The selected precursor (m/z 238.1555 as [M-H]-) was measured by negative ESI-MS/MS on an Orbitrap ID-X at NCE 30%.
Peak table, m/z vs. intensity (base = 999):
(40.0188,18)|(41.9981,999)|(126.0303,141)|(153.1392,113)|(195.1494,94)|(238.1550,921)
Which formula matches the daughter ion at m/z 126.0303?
C4H4N3O2-
Formula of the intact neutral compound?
C12H21N3O2
Ring/double-bond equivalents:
4
To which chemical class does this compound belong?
Pyrimidines and pyrimidine derivatives
Tentative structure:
CCCCCCCCNc1cc(=O)[nH]c(=O)[nH]1
